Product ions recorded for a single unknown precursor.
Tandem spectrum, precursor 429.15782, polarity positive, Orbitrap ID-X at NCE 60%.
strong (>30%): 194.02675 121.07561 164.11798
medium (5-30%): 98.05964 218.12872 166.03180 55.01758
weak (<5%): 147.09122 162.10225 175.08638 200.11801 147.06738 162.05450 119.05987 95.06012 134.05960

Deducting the [M+H]+ adduct from the precursor gives 429.15782 - 1.0073 = 428.1505 Da.
My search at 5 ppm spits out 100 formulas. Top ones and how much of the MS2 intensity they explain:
C15H25N8O3PS -0.6 ppm, 100%
C14H21FN10O3S +0.6 ppm, 100%
C21H24N4O4S -3.0 ppm, 100%
Fragment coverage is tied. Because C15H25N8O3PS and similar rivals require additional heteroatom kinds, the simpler C21H24N4O4S is chosen (-3.0 ppm; RDBE 12).
Main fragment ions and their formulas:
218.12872 C12H16N3O+, loss of C9H9NO3S
194.02675 C9H8NO2S+, loss of C12H17N3O2
166.03180 C8H8NOS+, loss of C13H17N3O3
164.11798 C9H14N3+, loss of C12H11NO4S
121.07561 C7H9N2+, loss of C14H16N2O4S
98.05964 C5H8NO+, loss of C16H17N3O3S
55.01758 C3H3O+, loss of C18H22N4O3S
Confirmed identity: 1-METHYL-5-{3-OXO-3-[4-(PYRIDIN-2-YL)PIPERAZIN-1-YL]PROPANESULFONYL}-2,3-DIHYDRO-1H-INDOL-2-ONE, C21H24N4O4S, CN1C(=O)Cc2cc(S(=O)(=O)CCC(=O)N3CCN(c4ccccn4)CC3)ccc21
